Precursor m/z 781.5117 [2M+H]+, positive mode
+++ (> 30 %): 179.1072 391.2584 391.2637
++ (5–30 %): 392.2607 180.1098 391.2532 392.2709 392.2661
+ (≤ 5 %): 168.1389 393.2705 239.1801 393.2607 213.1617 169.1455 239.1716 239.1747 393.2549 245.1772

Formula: C22H34N2O4
Interpreted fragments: 391.2584 C22H35N2O4+, 179.1072 C11H15O2+, 168.1389 C10H18NO+
What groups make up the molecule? amide; methoxy; tertiary amine; benzene ring; morpholine
What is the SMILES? COc1cc(C)c(C(C)NC(=O)CN2CCOC3(CCCCC3)C2)cc1OC
MS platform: Bruker timsTOF Pro 2
CE: 40 eV
Collision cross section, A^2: 280.5
